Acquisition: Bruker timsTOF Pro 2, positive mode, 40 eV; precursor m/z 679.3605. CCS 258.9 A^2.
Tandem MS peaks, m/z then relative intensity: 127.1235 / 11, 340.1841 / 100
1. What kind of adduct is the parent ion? [2M+H]+
2. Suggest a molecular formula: C17H23F2N3O2
3. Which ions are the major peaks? 127.1235 C7H15N2+
4. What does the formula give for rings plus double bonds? 7
5. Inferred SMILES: Cc1ccc(OC(F)F)c(CNC(=O)N2CCN3CCC2CC3)c1
